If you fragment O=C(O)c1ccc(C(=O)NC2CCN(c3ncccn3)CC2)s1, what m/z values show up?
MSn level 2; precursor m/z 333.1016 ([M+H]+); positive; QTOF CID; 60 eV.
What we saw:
79.0297;34
81.0453;11
82.9954;6
94.0403;3
96.0563;6
106.0404;9
107.0608;7
108.0563;100
110.9904;23
120.0564;7
133.0639;5
134.0722;75
146.0718;5
147.0794;4
154.9808;26
160.0874;4
162.1033;7
CCS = 178.4
